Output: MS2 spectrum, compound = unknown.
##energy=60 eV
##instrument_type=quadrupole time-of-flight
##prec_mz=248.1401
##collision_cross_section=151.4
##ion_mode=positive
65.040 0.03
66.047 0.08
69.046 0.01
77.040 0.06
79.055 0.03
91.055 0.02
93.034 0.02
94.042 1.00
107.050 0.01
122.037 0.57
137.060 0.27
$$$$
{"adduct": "[M+H]+", "neutral_mass": "247.1321", "diagnostic_ions": "77.040 = phenyl", "formula": "C13H17N3O2", "rdbe": "7", "smiles": "COc1ccc(CNCCn2ccnc2)cc1O"}
